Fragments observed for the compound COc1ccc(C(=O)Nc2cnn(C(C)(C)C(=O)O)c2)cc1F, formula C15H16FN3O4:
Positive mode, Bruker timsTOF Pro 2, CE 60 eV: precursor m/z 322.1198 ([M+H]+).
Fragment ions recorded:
mz,intensity,formula
75.0232,5,C6H3+
77.0387,29,C6H5+
95.0294,41,C6H4F+
97.0451,11,C6H6F+
110.0165,21,
125.0403,45,C7H6FO+
153.0353,100,C8H6FO2+
164.0513,5,
